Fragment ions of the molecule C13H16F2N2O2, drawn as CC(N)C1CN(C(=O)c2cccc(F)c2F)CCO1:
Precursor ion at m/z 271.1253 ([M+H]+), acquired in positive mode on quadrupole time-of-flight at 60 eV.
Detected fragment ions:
moz <- c(63.0229, 93.0138, 113.0202, 141.0151, 141.0269)
rel <- c(5, 3, 100, 50, 10)
label <- c(NA, "C6H2F+", "C6H3F2+", "C7H3F2O+", NA)
